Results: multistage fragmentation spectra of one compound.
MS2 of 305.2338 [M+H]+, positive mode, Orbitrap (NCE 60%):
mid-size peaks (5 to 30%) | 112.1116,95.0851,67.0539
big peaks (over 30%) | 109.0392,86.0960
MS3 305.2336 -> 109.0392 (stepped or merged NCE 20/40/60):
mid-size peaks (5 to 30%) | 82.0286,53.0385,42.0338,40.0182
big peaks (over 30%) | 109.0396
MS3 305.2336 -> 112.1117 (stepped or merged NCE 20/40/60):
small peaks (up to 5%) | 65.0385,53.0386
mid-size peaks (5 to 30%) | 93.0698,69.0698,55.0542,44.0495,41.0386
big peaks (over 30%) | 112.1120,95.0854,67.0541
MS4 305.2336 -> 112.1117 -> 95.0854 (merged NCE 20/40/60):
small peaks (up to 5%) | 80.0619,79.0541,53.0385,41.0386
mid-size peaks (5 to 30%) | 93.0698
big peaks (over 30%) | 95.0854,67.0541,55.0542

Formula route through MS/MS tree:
C17H29N4O+ -(C12H24N2)-> C5H5N2O+
C17H29N4O+ -(C10H15N3O)-> C7H14N+ -(H3N)-> C7H11+
Question: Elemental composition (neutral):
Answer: C17H28N4O
Question: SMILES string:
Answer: Cc1[nH]ncc1C(=O)NCC1(N2CCCCC2)CCCCC1
